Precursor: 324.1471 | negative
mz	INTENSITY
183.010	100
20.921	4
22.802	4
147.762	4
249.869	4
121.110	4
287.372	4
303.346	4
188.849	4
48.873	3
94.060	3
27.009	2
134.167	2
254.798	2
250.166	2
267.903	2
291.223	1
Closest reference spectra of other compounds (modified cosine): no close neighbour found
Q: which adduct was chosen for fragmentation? [M-H]-
What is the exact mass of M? 325.1539
Formulas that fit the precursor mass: C17H19N5O2 (+1.5 ppm), C15H24N3O3P (-3.5 ppm), C13H27NO6S (-4.7 ppm), C11H24ClN5O4 (+8.3 ppm); 31 CHNOPSFCl formulas within 10 ppm
Give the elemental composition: C17H19N5O2
Functional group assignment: amide; alcohol; nitrile; benzene ring; piperidine
Tentative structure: N#Cc1ccc(CC(=O)N2CCCC(O)(Cn3ccnn3)C2)cc1
Instrument: Bruker timsTOF Pro 2
CE: 60 eV
CCS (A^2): 185.4
